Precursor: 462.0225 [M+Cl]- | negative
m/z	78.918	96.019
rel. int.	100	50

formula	C20H18BrN3O3
smiles	Cc1cc(NC(=O)C(Cc2ccccc2)NC(=O)c2cccc(Br)c2)no1
instrument	Orbitrap ID-X
collision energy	NCE 60
